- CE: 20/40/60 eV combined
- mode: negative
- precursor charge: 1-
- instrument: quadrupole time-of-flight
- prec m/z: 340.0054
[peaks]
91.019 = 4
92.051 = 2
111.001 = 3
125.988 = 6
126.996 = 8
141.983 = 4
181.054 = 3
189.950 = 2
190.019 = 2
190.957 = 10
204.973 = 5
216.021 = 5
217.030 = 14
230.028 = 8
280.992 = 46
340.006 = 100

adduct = [M-H]-
formula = C14H12ClNO5S
groups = carboxylic acid; methoxy; aniline nitrogen; sulfonamide; benzene ring; aryl chloride
name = 3-(4-chloro-3-methoxybenzenesulfonamido)benzoic acid
smiles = c1c(S(=O)(=O)Nc2cccc(C(=O)O)c2)ccc(Cl)c1OC
